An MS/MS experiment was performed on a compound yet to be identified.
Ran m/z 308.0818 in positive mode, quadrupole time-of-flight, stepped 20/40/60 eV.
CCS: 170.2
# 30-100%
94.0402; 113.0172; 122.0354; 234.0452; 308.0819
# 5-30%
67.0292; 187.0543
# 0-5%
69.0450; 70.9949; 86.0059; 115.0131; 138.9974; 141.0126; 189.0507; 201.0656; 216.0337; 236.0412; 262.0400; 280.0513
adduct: [M+H]+
formula: C12H13N5O3S
groups: ester; amide; thiazole
smiles: CCOC(=O)Cc1csc(NC(=O)c2nccnc2N)n1
name: ethyl 2-[2-(3-aminopyrazine-2-amido)-1,3-thiazol-4-yl]acetate
